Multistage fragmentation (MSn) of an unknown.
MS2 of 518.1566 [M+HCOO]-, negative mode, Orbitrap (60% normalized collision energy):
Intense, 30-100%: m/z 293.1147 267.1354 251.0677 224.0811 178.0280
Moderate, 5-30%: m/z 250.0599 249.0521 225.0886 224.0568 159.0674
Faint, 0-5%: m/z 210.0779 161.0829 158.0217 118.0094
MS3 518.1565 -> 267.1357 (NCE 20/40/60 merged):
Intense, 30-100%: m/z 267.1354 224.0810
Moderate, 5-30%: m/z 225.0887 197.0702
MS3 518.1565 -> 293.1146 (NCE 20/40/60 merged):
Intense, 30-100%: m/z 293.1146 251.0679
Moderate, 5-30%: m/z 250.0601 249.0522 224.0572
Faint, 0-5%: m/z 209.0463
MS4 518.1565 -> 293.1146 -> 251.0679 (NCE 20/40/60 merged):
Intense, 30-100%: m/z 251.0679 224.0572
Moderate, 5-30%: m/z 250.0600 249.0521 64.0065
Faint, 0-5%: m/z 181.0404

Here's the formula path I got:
C23H20F4N7O3- -(C9H5F4NO3)-> C14H15N6-
FORMULA: C22H19F4N7O
SMILES: CC(C)n1nc(-c2ccc(NC(=O)Nc3cc(C(F)(F)F)ccc3F)cc2)c2c(N)ncnc21
NAME: AD80
